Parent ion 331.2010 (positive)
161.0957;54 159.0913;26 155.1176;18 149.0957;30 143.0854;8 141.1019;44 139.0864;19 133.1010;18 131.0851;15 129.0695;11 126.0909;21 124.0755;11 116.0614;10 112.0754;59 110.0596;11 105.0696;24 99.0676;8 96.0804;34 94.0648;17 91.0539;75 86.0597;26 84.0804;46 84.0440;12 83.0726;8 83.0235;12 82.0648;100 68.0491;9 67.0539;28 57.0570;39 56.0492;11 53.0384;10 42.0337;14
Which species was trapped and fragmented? [M+H]+. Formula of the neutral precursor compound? C19H26N2O3. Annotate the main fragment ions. 112.0754 C6H10NO+; 91.0539 C7H7+; 82.0648 C5H8N+. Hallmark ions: 91.0539 = benzyl/tropylium, 84.0804 = tetrahydropyridinium (piperidine type). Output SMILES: CNC(=O)C1CCN(C(=O)COc2ccc3c(c2)CCCC3)CC1. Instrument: Orbitrap ID-X. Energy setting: NCE 60%.
